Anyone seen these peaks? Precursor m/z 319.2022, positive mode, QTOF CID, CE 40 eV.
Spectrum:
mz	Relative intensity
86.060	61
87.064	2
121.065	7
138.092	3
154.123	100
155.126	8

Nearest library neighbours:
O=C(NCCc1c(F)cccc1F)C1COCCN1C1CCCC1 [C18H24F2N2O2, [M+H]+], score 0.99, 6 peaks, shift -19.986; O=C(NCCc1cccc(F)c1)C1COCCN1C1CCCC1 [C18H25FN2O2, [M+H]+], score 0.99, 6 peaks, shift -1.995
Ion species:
[M+H]+
Theoretical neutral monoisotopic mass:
318.1943
Molecular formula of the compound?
C18H26N2O3
Assign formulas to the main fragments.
154.123 C9H16NO+, 121.065 C8H9O+, 86.060 C4H8NO+
Ring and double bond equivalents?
7
Functional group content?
amide; phenol; tertiary amine; benzene ring; morpholine
Suggested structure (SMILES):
N1(C2CCCC2)CCOCC1C(=O)NCCc1cccc(O)c1
Compound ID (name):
4-cyclopentyl-N-[2-(3-hydroxyphenyl)ethyl]morpholine-3-carboxamide
